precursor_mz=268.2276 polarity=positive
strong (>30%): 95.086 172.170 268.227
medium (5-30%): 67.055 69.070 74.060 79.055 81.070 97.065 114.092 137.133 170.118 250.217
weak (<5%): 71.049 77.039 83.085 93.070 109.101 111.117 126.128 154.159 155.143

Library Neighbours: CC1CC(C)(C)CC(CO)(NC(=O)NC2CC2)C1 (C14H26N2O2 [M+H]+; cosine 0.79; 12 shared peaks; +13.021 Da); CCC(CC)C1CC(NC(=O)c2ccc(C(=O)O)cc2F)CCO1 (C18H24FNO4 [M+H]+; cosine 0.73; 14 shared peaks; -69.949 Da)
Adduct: [M+H]+
Formula: C16H29NO2
Precursor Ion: C16H30NO2+
Smiles: CCC(CC)C1CC(NC(=O)C2CCCC2)CCO1
Instrument: Bruker timsTOF Pro 2
Collision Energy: stepped 20/40/60 eV
Ccs: 166.7
